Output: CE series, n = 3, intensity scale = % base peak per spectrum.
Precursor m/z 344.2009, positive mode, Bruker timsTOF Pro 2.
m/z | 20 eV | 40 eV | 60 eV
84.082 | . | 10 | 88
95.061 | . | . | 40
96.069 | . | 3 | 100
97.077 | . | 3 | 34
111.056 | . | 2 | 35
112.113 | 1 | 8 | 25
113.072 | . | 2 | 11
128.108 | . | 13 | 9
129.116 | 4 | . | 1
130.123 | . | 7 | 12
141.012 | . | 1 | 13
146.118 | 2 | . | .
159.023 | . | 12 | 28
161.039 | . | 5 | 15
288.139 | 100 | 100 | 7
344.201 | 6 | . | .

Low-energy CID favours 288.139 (C12H22N3O3S+), whereas high-energy CID favours 96.069 (C5H8N2+).
- In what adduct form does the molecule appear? [M+H]+
- Anyone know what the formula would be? C16H29N3O3S
- Proposed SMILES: Cc1nn(C(C)(C)C)c(C)c1S(=O)(=O)N1CC(C)OC(C)(C)C1
